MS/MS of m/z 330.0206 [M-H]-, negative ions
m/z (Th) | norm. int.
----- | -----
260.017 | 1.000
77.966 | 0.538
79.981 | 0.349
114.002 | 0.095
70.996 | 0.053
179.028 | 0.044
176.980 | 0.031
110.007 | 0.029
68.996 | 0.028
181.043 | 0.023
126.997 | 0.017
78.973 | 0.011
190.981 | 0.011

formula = C9H12F3N3O3S2
fragments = 260.017 C8H10N3O3S2-; 179.028 C8H7N2OS-; 176.980 C4H5N2O2S2-; 79.981 H2NO2S-; 77.966 NO2S-
groups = alcohol, sulfonamide, pyrrolidine, thiazole, trifluoromethyl
smiles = Cc1nc(N2CCC(O)(C(F)(F)F)C2)sc1S(N)(=O)=O
instrument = Bruker timsTOF Pro 2
collision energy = 40 eV
ccs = 167.6
